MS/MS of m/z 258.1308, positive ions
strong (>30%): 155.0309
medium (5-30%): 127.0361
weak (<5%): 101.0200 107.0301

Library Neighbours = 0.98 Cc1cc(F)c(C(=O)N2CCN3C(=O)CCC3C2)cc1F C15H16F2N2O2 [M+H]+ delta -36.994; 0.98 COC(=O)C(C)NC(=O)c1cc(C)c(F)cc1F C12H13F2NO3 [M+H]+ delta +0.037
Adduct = [M+H]+
Candidate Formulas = C6H17F2N7S (+0.4 ppm), C13H17F2NO2 (+3.1 ppm), C7H19N3O7 (+4.8 ppm), C16H16FNO (+7.5 ppm), C6H14F3N7O (+9.1 ppm); 11 CHNOPSFCl formulas within 10 ppm
Formula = C13H17F2NO2
Groups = amide; alcohol; benzene ring; aryl fluoride
Smiles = Cc1cc(C(=O)NC(CO)C(C)C)c(F)cc1F
Instrument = Bruker timsTOF Pro 2
Collision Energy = 40 eV
